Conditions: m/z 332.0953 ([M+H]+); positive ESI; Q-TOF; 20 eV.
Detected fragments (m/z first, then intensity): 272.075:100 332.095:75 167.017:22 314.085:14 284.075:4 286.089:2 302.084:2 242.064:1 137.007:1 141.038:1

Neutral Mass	331.0878
Fragments	314.085 C17H16NO3S+, 284.075 C16H14NO2S+, 272.075 C15H14NO2S+, 167.017 C8H7O2S+
Neutral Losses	H2O (water) to 314.085; C2H4O2 (acetic acid) to 272.075
Formula	C17H17NO4S
Rdbe	10
Smiles	O=C(O)CCc1ccc(NC(=O)c2cc3c(s2)CCOC3)cc1
